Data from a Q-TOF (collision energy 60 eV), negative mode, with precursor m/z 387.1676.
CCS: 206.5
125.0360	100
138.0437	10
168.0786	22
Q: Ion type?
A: [M-H]-
Q: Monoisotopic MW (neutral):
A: 388.1747
Q: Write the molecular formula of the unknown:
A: C19H24N4O5
Q: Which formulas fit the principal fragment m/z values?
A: 168.0786 C7H10N3O2-; 138.0437 C6H6N2O2-; 125.0360 C5H5N2O2-
Q: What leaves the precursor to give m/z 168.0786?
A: C12H13NO3
Q: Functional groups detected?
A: imide, urea, benzene ring, pyrrolidine
Q: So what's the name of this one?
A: N-[2-(1,3-dioxaindan-5-yl)-2-methylpropyl]-3-methyl-2,4-dioxo-1,3,7-triazaspiro[4.4]nonane-7-carboxamide
Q: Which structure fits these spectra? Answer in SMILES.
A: CN1C(=O)NC2(CCN(C(=O)NCC(C)(C)c3ccc4c(c3)OCO4)C2)C1=O
